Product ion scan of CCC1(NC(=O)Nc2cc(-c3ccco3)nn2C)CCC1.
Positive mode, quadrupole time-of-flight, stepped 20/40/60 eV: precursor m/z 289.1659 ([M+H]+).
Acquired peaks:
# tall, 30-100%
164.083 [C8H10N3O+],190.062 [C9H8N3O2+]
# medium, 5-30%
92.050 [C6H6N+],119.061 [C7H7N2+],136.088 [C7H10N3+],149.059,162.067 [C8H8N3O+],289.167 [C15H21N4O2+]
# short, 0-5%
95.062 [C5H7N2+],105.046 [C6H5N2+],106.053 [C6H6N2+],109.077 [C6H9N2+],120.059
